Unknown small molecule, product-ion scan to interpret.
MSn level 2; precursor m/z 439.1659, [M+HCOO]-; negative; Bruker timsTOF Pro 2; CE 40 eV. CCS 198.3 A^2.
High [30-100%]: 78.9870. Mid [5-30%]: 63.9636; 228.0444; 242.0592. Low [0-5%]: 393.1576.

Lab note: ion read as [M+HCOO]-, so M = 439.1659 - 44.9982 = 394.1677 Da.
10 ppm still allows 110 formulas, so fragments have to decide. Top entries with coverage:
C18H26N4O4S +0.6 ppm, 100%
C16H28F2N4OS2 +1.1 ppm, 100%
C11H26N10O2S2 -1.2 ppm, 100%
C19H22N8S -2.8 ppm, 100%
Spectrum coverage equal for C18H26N4O4S and C19H22N8S. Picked C18H26N4O4S, +0.6 ppm, RDBE 8.
Identify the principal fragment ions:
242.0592 C9H12N3O3S-, loss of C10H15NO3
228.0444 C8H10N3O3S-, loss of C11H17NO3
78.9870 CH3O2S-, loss of C18H24N4O4
63.9636 O2S-, loss of C19H27N4O4
Output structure CS(=O)(=O)N1CCc2c(ncn(CC(=O)NCCC3=CCCCC3)c2=O)C1, formula C18H26N4O4S.
